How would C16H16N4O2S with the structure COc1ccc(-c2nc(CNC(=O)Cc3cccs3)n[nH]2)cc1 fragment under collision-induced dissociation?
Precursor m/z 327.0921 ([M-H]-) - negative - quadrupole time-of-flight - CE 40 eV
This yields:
>30% | 188.070
5-30% | 203.095 [C10H11N4O-] 118.030
<5% | 172.052 [C9H6N3O-]
Ion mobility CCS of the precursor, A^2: 187.3
